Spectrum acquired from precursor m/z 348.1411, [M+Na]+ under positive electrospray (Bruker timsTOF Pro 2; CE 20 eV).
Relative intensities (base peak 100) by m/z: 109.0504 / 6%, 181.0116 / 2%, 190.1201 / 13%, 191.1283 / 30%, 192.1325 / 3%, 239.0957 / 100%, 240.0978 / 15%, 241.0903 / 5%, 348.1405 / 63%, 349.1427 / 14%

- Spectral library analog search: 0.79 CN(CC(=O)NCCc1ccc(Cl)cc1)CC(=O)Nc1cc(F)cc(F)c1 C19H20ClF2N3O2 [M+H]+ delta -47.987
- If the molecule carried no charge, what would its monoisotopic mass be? 325.1512
- So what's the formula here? C17H24FNO2S
- RDB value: 6
- Present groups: amide, benzene ring, aryl fluoride
- Translate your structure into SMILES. c1ccc(CS(=O)C(C)C(=O)NCC2CCCCC2)c(F)c1
